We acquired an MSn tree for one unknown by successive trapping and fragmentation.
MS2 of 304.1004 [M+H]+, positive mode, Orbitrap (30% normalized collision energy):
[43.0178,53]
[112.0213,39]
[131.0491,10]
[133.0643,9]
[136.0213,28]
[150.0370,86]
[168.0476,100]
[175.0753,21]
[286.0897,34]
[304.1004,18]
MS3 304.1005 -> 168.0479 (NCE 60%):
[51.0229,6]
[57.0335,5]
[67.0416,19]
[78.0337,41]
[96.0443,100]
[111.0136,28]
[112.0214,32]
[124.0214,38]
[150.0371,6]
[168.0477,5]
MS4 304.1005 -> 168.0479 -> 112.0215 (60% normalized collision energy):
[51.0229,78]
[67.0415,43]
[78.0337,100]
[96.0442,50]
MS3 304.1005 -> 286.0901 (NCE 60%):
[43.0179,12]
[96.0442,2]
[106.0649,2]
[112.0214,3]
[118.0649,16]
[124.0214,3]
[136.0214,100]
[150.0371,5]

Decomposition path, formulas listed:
C16H18NO3S+ -(C8H8O2)-> C8H10NOS+ -(C3H4O)-> C5H6NS+
C16H18NO3S+ -(H2O)-> C16H16NO2S+
Q: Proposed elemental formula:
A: C16H17NO3S
Q: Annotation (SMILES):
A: CC(=O)c1ccc(OCC(O)CSc2ccccn2)cc1
